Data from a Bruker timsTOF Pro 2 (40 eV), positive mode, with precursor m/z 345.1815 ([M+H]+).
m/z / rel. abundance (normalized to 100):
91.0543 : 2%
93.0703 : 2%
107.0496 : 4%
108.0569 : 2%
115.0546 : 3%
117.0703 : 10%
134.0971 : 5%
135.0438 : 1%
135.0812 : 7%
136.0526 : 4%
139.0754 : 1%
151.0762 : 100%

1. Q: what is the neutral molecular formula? C19H24N2O4
2. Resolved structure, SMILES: COc1ccc(CNC(=O)NC(C)(CO)c2ccccc2)cc1OC
3. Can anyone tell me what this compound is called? 3-[(3,4-dimethoxyphenyl)methyl]-1-(1-hydroxy-2-phenylpropan-2-yl)urea
